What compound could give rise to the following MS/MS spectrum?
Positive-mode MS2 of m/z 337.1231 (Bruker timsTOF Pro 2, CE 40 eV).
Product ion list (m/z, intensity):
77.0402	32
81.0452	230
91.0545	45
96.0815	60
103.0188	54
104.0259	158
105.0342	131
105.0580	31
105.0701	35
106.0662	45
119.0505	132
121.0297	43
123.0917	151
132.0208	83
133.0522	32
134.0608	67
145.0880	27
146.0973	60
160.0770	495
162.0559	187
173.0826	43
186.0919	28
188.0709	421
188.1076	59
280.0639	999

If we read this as [M+H]+, the neutral should be 337.1231 - 1.0073 = 336.1158 Da.
Tolerance 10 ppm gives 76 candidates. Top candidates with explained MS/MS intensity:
C12H19F2N4O3P -1.4 ppm, 57%
C15H18FN4O2P +2.0 ppm, 69%
C14H14F2N6O2 +3.6 ppm, 67%
C16H20N2O4S +4.3 ppm, 74%
C19H17ClN4 +4.9 ppm, 66%
Highest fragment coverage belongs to C16H20N2O4S, which deviates by +4.3 ppm and has RDBE 8.
Main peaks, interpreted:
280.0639 C13H14NO4S+, loss of C3H7N
188.0709 C11H10NO2+, loss of C5H11NO2S
162.0559 C9H8NO2+, loss of C7H13NO2S
160.0770 C10H10NO+, loss of C6H11NO3S
104.0259 C7H4O+, loss of C9H17N2O3S
Structural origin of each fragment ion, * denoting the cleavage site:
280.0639 *C(=O)c1ccc(C(=O)N(C)C2CCS(=O)(=O)C2)cc1
188.0709 *C(=O)c1ccc(C(=O)NC2CC2)cc1
162.0559 *C(=O)c1ccc(C(=O)N(*)C)cc1
160.0770 *c1ccc(C(=O)NC2CC2)cc1
Match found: C16H20N2O4S / CN(C(=O)c1ccc(C(=O)NC2CC2)cc1)C1CCS(=O)(=O)C1
